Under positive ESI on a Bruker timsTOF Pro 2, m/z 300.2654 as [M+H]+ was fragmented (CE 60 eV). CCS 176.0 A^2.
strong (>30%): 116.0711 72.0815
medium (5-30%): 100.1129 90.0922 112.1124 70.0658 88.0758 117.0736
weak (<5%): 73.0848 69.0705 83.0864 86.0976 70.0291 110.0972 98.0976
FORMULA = C16H33N3O2
SMILES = CC(C)C(CNC(=O)N(C)C(C)CO)N1CCCCCC1
